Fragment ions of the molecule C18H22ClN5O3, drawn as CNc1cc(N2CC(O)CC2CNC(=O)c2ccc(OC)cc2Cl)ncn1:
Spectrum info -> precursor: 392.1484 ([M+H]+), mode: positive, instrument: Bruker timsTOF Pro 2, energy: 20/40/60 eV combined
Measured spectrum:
strong (>30%): 169.006 392.149
medium (5-30%): 125.987 189.114 207.125
weak (<5%): 77.039 111.000 123.057 125.083 141.011 145.077 149.083 167.093 374.138
Collision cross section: 195.0
